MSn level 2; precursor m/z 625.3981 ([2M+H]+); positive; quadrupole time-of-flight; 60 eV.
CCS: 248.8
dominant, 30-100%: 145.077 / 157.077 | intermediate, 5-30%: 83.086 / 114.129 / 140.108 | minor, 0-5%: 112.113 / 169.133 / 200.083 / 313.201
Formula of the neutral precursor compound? C18H24N4O. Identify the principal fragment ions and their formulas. 157.077 C10H9N2+; 145.077 C9H9N2+; 140.108 C8H14NO+; 114.129 C7H16N+; 83.086 C6H11+. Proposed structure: CN(C(=O)NCc1ccc(-n2cccn2)cc1)C1CCCCC1.
